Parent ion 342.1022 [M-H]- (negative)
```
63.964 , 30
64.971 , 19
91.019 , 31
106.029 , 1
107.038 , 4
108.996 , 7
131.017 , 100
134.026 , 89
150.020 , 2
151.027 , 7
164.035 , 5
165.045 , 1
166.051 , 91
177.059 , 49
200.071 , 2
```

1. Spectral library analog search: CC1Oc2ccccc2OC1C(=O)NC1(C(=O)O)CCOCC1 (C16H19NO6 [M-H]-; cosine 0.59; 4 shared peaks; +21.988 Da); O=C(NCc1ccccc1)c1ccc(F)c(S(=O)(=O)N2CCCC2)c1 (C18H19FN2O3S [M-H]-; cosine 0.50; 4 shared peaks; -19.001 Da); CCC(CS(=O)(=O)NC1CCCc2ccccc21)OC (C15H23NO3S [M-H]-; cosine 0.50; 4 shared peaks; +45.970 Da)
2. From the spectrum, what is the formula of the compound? C15H21NO6S
3. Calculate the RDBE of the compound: 6
4. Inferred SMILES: CCOC(CS(=O)(=O)Nc1c(O)cccc1C(=O)OC)C1CC1
5. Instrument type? Bruker timsTOF Pro 2
6. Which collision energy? 40 eV
7. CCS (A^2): 174.4
